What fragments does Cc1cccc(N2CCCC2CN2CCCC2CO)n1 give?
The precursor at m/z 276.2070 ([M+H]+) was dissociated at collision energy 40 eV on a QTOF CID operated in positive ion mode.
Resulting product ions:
(92.050, 4) C6H6N+;(121.077, 10) C7H9N2+;(133.077, 3) C8H9N2+;(147.092, 16) C9H11N2+;(175.124, 100) C11H15N2+
Collision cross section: 160.8
